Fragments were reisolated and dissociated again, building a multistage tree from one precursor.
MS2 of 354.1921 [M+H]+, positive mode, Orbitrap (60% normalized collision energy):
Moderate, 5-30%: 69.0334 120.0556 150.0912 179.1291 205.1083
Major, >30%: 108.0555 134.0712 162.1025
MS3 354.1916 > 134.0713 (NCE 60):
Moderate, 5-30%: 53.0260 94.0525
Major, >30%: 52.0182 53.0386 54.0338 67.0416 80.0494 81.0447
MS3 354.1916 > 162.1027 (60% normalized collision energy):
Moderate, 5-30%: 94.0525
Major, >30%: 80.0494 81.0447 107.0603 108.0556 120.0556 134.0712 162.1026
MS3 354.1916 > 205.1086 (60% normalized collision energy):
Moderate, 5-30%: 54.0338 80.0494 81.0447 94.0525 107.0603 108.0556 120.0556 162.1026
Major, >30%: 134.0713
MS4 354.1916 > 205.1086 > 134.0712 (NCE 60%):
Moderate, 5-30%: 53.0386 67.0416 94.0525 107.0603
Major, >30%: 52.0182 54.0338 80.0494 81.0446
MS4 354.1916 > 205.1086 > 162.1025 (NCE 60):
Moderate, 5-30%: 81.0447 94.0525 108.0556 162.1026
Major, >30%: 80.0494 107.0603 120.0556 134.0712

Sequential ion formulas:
C19H24N5O2+ -(C12H16N2O2)-> C7H8N3+
C19H24N5O2+ -(C10H12N2O2)-> C9H12N3+
C19H24N5O2+ -(C9H11NO)-> C10H13N4O+ -(C3H5NO)-> C7H8N3+
C19H24N5O2+ -(C9H11NO)-> C10H13N4O+ -(CHNO)-> C9H12N3+
{"formula": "C19H23N5O2", "smiles": "c1ncccc1C1OCCC1C(=O)NC1CCCN(c2cccnn2)C1"}
